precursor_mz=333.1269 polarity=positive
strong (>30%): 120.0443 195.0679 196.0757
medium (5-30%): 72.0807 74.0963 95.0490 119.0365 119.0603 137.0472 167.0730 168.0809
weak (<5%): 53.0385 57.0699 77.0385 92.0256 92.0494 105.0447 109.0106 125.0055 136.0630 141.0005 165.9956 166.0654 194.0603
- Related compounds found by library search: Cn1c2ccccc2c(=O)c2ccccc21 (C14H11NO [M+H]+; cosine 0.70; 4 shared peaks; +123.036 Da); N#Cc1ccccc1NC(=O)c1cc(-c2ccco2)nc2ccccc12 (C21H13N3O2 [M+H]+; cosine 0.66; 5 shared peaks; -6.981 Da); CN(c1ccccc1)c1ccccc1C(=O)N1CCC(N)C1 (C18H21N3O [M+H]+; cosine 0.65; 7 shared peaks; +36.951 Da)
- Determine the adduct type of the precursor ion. [M+H]+
- What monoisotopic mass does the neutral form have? 332.1195
- Formulas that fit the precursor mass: C9H22ClFN6O2S (-0.4 ppm), C17H20N2O3S (+0.5 ppm), C15H22F2N2S2 (+1.1 ppm), C15H22FO5P (+2.2 ppm); 37 CHNOPSFCl formulas within 5 ppm
- Formula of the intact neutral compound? C17H20N2O3S
- Compound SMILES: CCC(C)NC(=O)c1ccccc1NS(=O)(=O)c1ccccc1
- Instrument: Orbitrap ID-X
- Which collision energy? 60% (normalized)
